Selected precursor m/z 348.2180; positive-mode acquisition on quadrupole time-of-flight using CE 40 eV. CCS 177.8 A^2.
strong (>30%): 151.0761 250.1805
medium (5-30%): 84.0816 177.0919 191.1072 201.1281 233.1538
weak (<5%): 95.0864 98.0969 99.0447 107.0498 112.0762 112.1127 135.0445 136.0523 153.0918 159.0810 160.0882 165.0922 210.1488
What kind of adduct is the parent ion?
[M+H]+
m/z 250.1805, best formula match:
C15H24NO2+
Which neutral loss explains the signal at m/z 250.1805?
C5H6O2
Molecular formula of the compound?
C20H29NO4
Detected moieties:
amide; methoxy; benzene ring; piperidine
Can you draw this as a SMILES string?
COc1ccc(CCC2CCCCN2C(=O)C2CCOC2)cc1OC
